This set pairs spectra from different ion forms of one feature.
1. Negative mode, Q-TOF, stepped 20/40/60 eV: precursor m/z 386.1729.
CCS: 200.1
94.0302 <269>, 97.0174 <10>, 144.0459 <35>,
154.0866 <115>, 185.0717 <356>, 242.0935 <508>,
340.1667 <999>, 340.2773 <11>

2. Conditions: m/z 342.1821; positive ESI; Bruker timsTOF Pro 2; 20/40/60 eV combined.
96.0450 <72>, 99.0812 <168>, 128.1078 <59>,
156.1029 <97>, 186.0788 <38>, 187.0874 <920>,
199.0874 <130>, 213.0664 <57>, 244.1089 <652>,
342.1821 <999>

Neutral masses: 341.1747 from 386.1729 as [M+HCOO]-; 341.1748 from 342.1821 as [M+H]+.
Neutral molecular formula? C19H23N3O3. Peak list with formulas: from the [M+HCOO]- precursor, 340.1667 C19H22N3O3-; 242.0935 C13H12N3O2-; 185.0717 C11H9N2O-; 154.0866 C8H12NO2-; 94.0302 C5H4NO-. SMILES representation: CC(C)(C)CC(=O)NCC(=O)Nc1cccc(Oc2ccncc2)c1.
